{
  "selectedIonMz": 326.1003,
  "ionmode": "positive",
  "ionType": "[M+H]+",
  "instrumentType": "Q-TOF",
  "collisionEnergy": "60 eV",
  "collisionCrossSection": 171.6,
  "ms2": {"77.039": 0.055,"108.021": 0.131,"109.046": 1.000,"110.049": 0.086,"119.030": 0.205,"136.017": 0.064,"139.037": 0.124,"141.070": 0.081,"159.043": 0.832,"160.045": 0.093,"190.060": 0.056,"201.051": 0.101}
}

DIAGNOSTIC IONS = 77.039 = phenyl
FORMULA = C16H14F3NO3
SMILES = COc1cccc(C(N)=O)c1OCc1cccc(C(F)(F)F)c1
